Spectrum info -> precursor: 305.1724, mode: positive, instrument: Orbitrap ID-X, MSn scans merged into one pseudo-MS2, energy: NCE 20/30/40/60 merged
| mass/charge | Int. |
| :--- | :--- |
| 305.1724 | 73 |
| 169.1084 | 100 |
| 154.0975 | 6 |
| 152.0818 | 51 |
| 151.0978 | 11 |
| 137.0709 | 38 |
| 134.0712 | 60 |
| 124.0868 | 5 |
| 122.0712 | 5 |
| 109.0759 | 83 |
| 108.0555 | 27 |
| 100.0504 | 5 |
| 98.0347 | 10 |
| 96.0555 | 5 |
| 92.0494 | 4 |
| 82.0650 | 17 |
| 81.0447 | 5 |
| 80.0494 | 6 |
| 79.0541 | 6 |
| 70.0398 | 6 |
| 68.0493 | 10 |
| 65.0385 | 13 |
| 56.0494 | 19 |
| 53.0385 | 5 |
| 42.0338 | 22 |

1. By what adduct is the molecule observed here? [M+H]+
2. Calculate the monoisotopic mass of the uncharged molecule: 304.1648
3. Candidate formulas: C14H20N6O2 (+1.1 ppm), C13H24F4O3 (-3.4 ppm), C9H21ClN10 (+4.0 ppm); 12 CHNOPSFCl formulas within 5 ppm
4. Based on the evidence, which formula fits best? C14H20N6O2
5. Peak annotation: 169.1084 C7H13N4O+, 134.0712 C7H8N3+, 109.0759 C6H9N2+
6. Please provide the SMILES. Cc1cc(C)n(CC(=O)NCC2CCC(c3ncn[nH]3)O2)n1
